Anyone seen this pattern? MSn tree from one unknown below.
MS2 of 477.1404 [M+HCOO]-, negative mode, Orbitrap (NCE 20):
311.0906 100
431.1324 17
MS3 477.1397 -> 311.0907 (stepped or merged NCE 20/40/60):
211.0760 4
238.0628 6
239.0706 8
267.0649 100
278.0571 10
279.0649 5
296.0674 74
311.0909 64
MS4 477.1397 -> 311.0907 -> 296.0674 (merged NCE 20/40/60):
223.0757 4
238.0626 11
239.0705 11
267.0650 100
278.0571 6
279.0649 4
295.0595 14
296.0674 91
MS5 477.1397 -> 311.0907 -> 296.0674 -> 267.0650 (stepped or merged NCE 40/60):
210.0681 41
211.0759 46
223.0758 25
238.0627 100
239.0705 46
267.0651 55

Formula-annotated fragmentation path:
C23H25O11- -(C5H10O6)-> C18H15O5- -(CH3)-> C17H12O5- -(CHO)-> C16H11O4-
Formula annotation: C22H24O9
What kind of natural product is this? Polyketides > Polycyclic aromatic polyketides
Compound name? Homonataloin B
Write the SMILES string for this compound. OC1C(CO)OC(C2c3cc(C)cc(O)c3C(=O)c3c2ccc(O)c3OC)C(O)C1O
Exam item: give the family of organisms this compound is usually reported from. Asphodelaceae
